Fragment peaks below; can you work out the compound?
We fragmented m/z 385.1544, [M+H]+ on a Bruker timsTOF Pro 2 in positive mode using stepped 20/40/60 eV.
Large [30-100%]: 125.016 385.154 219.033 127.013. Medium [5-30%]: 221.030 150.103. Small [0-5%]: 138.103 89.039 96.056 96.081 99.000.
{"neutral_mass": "384.1465", "fragments": "219.033 C11H8ClN2O+, 150.103 C8H12N3+, 125.016 C7H6Cl+", "diagnostic_ions": "125.016 = chlorobenzyl", "formula": "C19H21ClN6O", "rdbe": "12", "groups": "amide; benzene ring; pyrazole; aryl chloride", "smiles": "O=C(NCc1nnc2n1CCCCC2)c1cnn(Cc2ccccc2Cl)c1"}
